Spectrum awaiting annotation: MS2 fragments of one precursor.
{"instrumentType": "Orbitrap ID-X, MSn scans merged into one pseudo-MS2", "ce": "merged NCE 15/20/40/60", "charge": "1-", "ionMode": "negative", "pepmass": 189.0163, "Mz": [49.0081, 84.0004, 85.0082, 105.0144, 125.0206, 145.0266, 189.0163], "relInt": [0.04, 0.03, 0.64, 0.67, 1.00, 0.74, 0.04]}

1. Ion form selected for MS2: [M-H]-
2. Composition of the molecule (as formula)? C8H5F3O2
3. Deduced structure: O=C(O)c1ccc(C(F)F)cc1F
